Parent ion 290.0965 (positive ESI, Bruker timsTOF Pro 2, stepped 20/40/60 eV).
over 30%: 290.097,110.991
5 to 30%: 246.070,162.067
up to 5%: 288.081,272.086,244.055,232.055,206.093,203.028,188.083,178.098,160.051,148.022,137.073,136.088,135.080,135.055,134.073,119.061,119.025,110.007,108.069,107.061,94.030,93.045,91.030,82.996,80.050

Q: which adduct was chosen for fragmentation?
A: [M+H]+
Q: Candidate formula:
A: C14H15N3O2S
Q: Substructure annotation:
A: amide, aniline nitrogen, pyridine, morpholine, thiophene
Q: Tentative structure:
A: O=C(Nc1ccc(N2CCOCC2)nc1)c1cccs1
